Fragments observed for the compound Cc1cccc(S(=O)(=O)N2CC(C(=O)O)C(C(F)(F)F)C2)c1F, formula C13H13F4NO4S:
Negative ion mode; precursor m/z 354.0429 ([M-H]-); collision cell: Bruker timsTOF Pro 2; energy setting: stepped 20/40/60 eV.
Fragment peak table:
{peak 109.027 I=56 <C4H4F3->, peak 109.047 I=177 <C4H7F2O->, peak 120.046 I=43, peak 168.013 I=76 <C7H6NO2S->, peak 173.008 I=135 <C7H6FO2S->, peak 180.013 I=54 <C8H6NO2S->, peak 188.019 I=221 <C7H7FNO2S->, peak 200.019 I=150 <C8H7FNO2S->, peak 290.047 I=61 <C12H11F3NO2S->, peak 310.054 I=1000 <C12H12F4NO2S->, peak 354.044 I=233 <C13H12F4NO4S->}
